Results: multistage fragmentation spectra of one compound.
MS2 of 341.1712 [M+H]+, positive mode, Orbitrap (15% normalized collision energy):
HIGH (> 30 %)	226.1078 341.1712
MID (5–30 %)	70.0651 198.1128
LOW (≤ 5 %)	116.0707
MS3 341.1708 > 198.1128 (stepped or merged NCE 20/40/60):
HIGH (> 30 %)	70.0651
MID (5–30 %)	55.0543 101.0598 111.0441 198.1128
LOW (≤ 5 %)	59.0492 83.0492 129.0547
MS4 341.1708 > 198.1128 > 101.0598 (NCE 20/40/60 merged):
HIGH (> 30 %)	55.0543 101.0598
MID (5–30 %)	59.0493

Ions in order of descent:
C16H25N2O6+ -(C6H9NO3)-> C10H16NO3+ -(C5H7NO)-> C5H9O2+
Q: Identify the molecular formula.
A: C16H24N2O6
Q: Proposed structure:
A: O=C(O)C1CCCN1C(=O)CCCCC(=O)N1CCCC1C(=O)O
Q: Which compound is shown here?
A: Miridesap
